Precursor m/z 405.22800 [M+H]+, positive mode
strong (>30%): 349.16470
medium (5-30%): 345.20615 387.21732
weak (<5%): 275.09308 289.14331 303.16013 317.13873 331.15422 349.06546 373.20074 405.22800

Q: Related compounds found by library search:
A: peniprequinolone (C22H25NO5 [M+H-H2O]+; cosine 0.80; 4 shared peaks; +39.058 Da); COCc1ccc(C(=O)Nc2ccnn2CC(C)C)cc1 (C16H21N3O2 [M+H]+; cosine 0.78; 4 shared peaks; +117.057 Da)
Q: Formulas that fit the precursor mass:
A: C20H33FO7 (-0.8 ppm), C23H32O6 (+2.1 ppm), C19H36F4S2 (+3.1 ppm), C17H34F2O8 (-3.6 ppm); 39 CHNOPSFCl formulas within 5 ppm
Q: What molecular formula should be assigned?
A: C23H32O6
Q: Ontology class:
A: Organoheterocyclic compounds > Benzopyrans > 1-benzopyrans
Q: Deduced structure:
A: CCCC(CC(=O)O)c1c(OC)c(CC=C(C)C)c(O)c2c1OC(C)C(C)C2=O
Q: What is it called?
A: 3-[5-hydroxy-7-methoxy-2,3-dimethyl-6-(3-methylbut-2-enyl)-4-oxo-2,3-dihydrochromen-8-yl]hexanoic acid
Q: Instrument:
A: Orbitrap ID-X
Q: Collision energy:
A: 15% (normalized)
